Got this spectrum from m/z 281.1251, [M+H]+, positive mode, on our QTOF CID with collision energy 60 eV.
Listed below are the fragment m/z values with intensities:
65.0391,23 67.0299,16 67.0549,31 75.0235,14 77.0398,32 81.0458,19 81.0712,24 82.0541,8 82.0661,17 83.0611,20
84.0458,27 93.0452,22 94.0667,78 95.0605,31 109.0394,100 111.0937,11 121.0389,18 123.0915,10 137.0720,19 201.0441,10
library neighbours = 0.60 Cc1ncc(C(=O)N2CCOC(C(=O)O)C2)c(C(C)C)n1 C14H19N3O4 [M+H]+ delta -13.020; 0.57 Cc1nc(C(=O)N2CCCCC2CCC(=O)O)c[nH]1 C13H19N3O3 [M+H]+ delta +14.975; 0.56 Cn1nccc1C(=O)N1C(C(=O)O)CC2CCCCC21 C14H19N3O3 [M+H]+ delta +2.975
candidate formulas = C12H16N4O4 (+2.4 ppm), C10H21FN4S2 (-4.8 ppm), C12H16F4N2O (-7.3 ppm); 22 CHNOPSFCl formulas within 10 ppm
formula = C12H16N4O4
fragments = 109.0394 C5H5N2O+, 95.0605 C5H7N2+, 67.0549 C5H7+
groups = methoxy
name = 3-[(3-cyclopentyl-1,2,4-oxadiazol-5-yl)methyl]-5-(methoxymethyl)-2,3-dihydro-1,3,4-oxadiazol-2-one
smiles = COCc1nn(Cc2nc(C3CCCC3)no2)c(=O)o1
